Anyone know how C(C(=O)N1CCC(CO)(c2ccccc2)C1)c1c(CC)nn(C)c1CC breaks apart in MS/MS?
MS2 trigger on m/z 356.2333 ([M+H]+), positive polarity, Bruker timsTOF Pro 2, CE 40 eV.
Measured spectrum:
over 30%: 151.1235 [C9H15N2+] | 5 to 30%: 178.1231 [C11H16NO+] 179.1188 [C10H15N2O+] 356.2335 [C21H30N3O2+] | up to 5%: 91.0545 [C7H7+] 123.0920 [C7H11N2+] 143.0860 [C11H11+] 160.1126 [C11H14N+] 208.1447 [C11H18N3O+]
Collision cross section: 193.5
